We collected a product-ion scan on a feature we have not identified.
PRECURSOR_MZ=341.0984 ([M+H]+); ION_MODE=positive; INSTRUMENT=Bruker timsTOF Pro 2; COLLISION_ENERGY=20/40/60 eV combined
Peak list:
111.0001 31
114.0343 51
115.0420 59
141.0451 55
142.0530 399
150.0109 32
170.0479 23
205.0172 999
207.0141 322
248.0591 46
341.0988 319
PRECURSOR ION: C15H16ClF2N4O+
FRAGMENTS: 248.0591 C12H11ClN3O+; 205.0172 C10H6ClN2O+; 141.0451 C9H5N2+; 111.0001 C6H4Cl+
FORMULA: C15H15ClF2N4O
RDBE: 9
GROUPS: amide; secondary amine; benzene ring; piperazine; pyrazole; aryl chloride
SMILES: O=C(c1ccn(-c2ccccc2Cl)n1)N1CCNCC1C(F)F
NAME: 1-[1-(2-chlorophenyl)-1H-pyrazole-3-carbonyl]-2-(difluoromethyl)piperazine
